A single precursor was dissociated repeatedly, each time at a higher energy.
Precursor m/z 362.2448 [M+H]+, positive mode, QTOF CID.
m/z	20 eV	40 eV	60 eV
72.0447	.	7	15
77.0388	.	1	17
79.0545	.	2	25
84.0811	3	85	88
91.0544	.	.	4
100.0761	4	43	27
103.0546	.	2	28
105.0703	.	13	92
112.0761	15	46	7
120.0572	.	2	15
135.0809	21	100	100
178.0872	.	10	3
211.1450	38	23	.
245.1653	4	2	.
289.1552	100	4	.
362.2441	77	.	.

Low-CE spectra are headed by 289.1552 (C16H21N2O3+); high-CE spectra are headed by 135.0809 (C9H11O+).
Question: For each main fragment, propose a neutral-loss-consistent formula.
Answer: 289.1552 C16H21N2O3+; 211.1450 C11H19N2O2+; 178.0872 C10H12NO2+; 135.0809 C9H11O+; 112.0761 C6H10NO+; 105.0703 C8H9+; 103.0546 C8H7+; 100.0761 C5H10NO+
Question: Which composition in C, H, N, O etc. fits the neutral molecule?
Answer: C20H31N3O3
Question: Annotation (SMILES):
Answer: CCN(CC)C(=O)N1CCCC(C(=O)NCCc2ccccc2OC)C1
Question: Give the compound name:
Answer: N1,N1-diethyl-N3-[2-(2-methoxyphenyl)ethyl]piperidine-1,3-dicarboxamide
